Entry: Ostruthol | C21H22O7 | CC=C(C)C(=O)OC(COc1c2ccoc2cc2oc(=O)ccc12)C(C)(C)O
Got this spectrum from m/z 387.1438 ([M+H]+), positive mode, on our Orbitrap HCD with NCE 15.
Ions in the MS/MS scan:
387.1440 (I=20) (C21H23O7+)
369.1331 (I=7) (C21H21O6+)
185.1174 (I=100) (C10H17O3+)
167.1068 (I=9) (C10H15O2+)
83.0491 (I=23) (C5H7O+)
